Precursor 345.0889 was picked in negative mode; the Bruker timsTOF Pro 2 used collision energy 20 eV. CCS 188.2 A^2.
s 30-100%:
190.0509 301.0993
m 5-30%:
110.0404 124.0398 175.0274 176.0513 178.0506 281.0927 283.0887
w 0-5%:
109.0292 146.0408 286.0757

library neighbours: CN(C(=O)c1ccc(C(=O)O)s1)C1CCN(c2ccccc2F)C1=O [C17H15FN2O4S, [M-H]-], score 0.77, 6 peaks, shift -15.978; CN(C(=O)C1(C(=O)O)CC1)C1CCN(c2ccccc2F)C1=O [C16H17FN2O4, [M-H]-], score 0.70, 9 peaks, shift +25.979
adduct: [M-H]-
candidate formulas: C17H15FN2O5 (-0.9 ppm), C8H17F3N8S2 (-2.3 ppm), C19H19ClO4 (-2.9 ppm), C12H18F4N2O3S (-3.6 ppm); 99 CHNOPSFCl formulas within 10 ppm
formula: C17H15FN2O5
smiles: CN(C(=O)c1ccc(C(=O)O)o1)C1CCN(c2ccccc2F)C1=O
